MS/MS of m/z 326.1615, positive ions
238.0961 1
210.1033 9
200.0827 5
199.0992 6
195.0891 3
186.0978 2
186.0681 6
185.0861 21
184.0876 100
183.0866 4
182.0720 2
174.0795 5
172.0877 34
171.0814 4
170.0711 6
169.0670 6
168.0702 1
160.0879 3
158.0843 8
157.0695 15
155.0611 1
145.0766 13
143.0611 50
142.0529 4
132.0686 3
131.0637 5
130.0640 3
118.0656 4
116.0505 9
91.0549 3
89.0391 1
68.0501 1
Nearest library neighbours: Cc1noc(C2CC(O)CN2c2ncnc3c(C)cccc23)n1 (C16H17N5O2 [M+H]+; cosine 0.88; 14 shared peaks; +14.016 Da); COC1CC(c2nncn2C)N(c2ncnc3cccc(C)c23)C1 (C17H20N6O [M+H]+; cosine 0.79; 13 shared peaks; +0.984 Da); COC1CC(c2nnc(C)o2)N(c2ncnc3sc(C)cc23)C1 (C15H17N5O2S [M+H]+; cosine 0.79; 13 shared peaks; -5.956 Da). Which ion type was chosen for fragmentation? [M+H]+. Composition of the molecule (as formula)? C17H19N5O2. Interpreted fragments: 210.1033 C13H12N3+, 184.0876 C11H10N3+, 172.0877 C10H10N3+, 145.0766 C9H9N2+, 143.0611 C9H7N2+. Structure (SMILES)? COC1CC(c2nc(C)no2)N(c2ncnc3c(C)cccc23)C1. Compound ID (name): 4-[(2R,4R)-4-methoxy-2-(3-methyl-1,2,4-oxadiazol-5-yl)pyrrolidin-1-yl]-8-methylquinazoline. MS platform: Bruker timsTOF Pro 2. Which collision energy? 60 eV. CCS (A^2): 177.3.
